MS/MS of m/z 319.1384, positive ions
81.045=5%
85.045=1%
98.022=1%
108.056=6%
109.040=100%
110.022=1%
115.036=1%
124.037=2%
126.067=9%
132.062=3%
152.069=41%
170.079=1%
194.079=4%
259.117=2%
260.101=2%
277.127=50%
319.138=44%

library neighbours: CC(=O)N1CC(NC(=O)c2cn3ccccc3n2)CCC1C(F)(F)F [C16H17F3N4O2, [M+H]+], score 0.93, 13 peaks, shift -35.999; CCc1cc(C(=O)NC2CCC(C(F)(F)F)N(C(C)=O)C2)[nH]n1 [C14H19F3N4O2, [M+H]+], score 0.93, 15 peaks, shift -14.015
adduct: [M+H]+
neutral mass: 318.1304
candidate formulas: C16H19FN4S (-1.0 ppm), C13H17F3N4O2 (+2.4 ppm), C8H18ClF3N8 (+5.1 ppm), C10H21F3N4O2S (-8.2 ppm); 44 CHNOPSFCl formulas within 10 ppm
formula: C13H17F3N4O2
precursor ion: C13H18F3N4O2+
neutral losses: C2H2O (ketene) to 277.127
smiles: C(=O)(NC1CCC(C(F)(F)F)N(C(C)=O)C1)c1cn(C)cn1
instrument: Bruker timsTOF Pro 2
collision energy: 20/40/60 eV combined
ccs: 165.7
